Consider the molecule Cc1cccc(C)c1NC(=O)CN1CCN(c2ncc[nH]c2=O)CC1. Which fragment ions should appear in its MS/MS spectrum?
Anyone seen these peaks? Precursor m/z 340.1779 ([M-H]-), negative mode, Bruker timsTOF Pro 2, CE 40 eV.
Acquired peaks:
'83.026' '9' (C3H3N2O-), '109.028' '39', '110.036' '26' (C4H4N3O-), '120.081' '10' (C8H10N-), '136.051' '85' (C6H6N3O-), '177.103' '5' (C10H13N2O-), '193.110' '100' (C9H13N4O-), '203.119' '7' (C12H15N2O-)
